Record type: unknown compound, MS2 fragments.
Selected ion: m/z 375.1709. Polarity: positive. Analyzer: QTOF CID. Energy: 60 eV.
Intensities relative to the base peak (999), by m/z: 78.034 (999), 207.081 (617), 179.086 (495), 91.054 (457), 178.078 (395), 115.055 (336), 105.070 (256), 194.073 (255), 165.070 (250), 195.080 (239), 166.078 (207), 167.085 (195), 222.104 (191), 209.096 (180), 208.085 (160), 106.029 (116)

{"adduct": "[M+H]+", "neutral_mass": "374.1630", "precursor_ion": "C23H23N2O3+", "fragments": "207.081 C15H11O+, 194.073 C14H10O+, 179.086 C14H11+, 178.078 C14H10+, 115.055 C9H7+, 105.070 C8H9+, 91.054 C7H7+, 78.034 C5H4N+", "diagnostic_ions": "91.054 = benzyl/tropylium", "formula": "C23H22N2O3", "rdbe": "14", "groups": "amide, methoxy, benzene ring, pyridine", "smiles": "COc1cc2c(cc1OC)C(c1ccccc1)N(C(=O)c1ccccn1)CC2"}
